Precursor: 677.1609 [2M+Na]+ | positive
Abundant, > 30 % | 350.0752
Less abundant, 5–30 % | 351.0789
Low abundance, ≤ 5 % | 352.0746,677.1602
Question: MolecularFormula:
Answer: C14H15F2N3O2S
Question: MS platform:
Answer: Bruker timsTOF Pro 2
Question: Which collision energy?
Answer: 20/40/60 eV combined
Question: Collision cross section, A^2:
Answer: 237.0
